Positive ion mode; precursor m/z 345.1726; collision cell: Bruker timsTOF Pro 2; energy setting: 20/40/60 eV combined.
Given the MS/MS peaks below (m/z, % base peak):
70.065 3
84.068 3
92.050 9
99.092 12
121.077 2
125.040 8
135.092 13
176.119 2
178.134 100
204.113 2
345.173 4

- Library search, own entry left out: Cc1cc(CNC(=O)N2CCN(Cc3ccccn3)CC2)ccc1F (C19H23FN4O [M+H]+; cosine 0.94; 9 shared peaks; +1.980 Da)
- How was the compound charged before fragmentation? [M+H]+
- Possible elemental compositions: C9H23F2N8O2P (+1.0 ppm), C18H21FN4O2 (+1.4 ppm), C17H26ClFN2O2 (-4.0 ppm); 55 CHNOPSFCl formulas within 10 ppm
- So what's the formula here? C18H21FN4O2
- Structural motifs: phenol, tertiary amine, urea, benzene ring, pyridine, piperazine, aryl fluoride
- Proposed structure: c1ccc(CN2CCN(C(=O)NCc3ccc(O)c(F)c3)CC2)nc1
